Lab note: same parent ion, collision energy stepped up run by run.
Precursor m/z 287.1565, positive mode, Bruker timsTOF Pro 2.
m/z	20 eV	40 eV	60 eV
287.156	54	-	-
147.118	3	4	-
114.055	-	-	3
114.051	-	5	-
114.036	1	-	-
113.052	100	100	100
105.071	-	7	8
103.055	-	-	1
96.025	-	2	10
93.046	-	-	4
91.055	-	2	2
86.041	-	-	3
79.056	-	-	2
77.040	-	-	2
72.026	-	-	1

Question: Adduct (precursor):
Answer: [M+H]+
Question: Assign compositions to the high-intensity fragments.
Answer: 113.052 C5H6FN2+
Question: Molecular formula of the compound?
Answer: C17H19FN2O
Question: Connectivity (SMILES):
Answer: CC(C)Cc1ccc(CC(=O)Nc2ccncc2F)cc1
